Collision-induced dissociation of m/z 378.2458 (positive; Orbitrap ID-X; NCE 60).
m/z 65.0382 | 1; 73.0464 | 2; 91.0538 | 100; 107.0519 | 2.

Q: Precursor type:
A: [M+H]+
Q: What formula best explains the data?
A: C21H35NO3Si
Q: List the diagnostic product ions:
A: 91.0538 = benzyl/tropylium
Q: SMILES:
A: CC1(C)OC2CN(Cc3ccccc3)C(CO[Si](C)(C)C(C)(C)C)C2O1
